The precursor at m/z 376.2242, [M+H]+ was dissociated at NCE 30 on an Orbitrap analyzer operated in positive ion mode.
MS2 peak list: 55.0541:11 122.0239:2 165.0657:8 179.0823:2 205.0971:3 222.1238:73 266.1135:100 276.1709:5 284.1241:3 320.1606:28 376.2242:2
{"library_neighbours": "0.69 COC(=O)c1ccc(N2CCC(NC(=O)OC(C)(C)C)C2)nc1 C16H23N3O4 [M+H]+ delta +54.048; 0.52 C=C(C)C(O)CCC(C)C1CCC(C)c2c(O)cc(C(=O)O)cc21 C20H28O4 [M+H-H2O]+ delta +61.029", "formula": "C20H29N3O4", "smiles": "CC1CN(C(=O)OC(C)(C)C)CCN1C(=O)c1ccnc(OCC2CC2)c1"}
